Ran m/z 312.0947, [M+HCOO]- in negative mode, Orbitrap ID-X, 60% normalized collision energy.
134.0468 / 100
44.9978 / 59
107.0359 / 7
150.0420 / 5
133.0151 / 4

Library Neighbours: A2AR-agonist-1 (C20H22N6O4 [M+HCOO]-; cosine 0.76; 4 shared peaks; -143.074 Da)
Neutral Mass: 267.0968
Candidate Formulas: C8H15F2N5OS (-0.2 ppm), C10H13N5O4 (-1.0 ppm), C9H17NO8 (+4.0 ppm), C11H14FN5S (+4.1 ppm); 8 CHNOPSFCl formulas within 5 ppm
Formula: C10H13N5O4
Fragments: 134.0468 C5H4N5-
